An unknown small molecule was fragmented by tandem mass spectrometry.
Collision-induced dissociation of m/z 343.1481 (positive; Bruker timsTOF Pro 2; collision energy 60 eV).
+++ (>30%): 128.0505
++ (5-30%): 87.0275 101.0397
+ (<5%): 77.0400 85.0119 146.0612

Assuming [M+H]+, subtracting the adduct gives 343.1481 - 1.0073 = 342.1408 Da for the neutral.
Formula: C19H22N2O2S, +1.8 ppm, RDBE 10 (one of 65 candidates at 10 ppm).
Candidate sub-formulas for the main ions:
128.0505 C9H6N+, loss of C10H17NO2S
87.0275 C4H7S+, loss of C15H16N2O2
85.0119 C4H5S+, loss of C15H18N2O2
Fragments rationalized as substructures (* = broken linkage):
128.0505 *c1ccc2ccccc2n1
87.0275 *C1CCSC1
85.0119 *C1CCSC1
Final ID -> c1(C(=O)N(CC2CCCO2)C2CCSC2)ccc2ccccc2n1 | C19H22N2O2S
